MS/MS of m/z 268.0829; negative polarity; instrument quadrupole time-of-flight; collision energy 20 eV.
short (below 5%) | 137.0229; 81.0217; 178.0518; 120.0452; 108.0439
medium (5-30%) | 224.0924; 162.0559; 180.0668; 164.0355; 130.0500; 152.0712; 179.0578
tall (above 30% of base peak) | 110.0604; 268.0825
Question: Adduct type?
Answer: [M-H]-
Question: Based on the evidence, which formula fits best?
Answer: C12H15NO6
Question: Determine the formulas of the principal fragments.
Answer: 224.0924 C11H14NO4-, 180.0668 C9H10NO3-, 164.0355 C8H6NO3-, 162.0559 C9H8NO2-, 110.0604 C6H8NO-
Question: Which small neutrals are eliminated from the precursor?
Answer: CO2 (carbon dioxide) to 224.0924
Question: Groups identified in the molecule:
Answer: carboxylic acid, amide, furan
Question: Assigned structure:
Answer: Cc1oc(CNC(=O)C2COCCO2)cc1C(=O)O
